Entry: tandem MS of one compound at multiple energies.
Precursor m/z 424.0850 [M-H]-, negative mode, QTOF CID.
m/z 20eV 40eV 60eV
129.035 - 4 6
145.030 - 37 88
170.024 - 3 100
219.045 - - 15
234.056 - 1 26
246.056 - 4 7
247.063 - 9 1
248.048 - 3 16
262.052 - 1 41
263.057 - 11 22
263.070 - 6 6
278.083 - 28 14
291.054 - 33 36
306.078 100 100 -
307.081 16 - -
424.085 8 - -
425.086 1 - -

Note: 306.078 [C18H12NO4-] is the top peak at low CE, replaced by 170.024 [C10H4NO2-] once the energy is high.
1. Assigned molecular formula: C22H19NO6S
2. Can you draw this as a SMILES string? COc1cccc(C2c3c(oc4ccccc4c3=O)C(=O)N2C2CCS(=O)(=O)C2)c1
